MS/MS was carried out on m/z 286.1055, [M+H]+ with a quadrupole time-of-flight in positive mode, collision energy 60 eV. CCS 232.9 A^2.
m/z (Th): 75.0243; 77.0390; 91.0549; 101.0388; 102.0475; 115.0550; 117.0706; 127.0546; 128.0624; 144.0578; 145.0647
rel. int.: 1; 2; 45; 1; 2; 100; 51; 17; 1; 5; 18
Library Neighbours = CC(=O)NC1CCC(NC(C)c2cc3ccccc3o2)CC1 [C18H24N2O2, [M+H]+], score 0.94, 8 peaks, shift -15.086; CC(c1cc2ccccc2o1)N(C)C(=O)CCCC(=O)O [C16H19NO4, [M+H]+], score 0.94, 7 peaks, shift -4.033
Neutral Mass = 285.0977
Formula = C14H14F3NO2
Smiles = CC(c1cc2ccccc2o1)N(C)C(=O)CC(F)(F)F
